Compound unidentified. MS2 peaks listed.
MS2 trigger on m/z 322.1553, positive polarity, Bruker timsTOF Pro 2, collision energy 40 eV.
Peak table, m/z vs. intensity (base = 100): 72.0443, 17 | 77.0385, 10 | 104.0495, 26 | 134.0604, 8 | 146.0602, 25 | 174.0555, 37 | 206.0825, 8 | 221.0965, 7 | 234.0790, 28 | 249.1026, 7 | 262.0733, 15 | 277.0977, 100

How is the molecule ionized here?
[M+H]+
Neutral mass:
321.1477
Elemental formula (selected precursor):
C19H20N3O2+
What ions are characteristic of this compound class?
77.0385 = phenyl
Neutral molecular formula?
C19H19N3O2
Calc. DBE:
12
Identify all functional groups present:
amide, methoxy, benzene ring, pyrazole
2D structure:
C(=O)(c1cn(-c2ccccc2)nc1-c1ccc(OC)cc1)N(C)C
